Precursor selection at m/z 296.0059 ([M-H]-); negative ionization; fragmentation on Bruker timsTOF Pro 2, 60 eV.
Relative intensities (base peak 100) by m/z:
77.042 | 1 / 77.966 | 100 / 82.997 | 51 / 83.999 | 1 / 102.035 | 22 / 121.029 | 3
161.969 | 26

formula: C12H11NO4S2
smiles: O=C(O)c1ccc(CNS(=O)(=O)c2cccs2)cc1
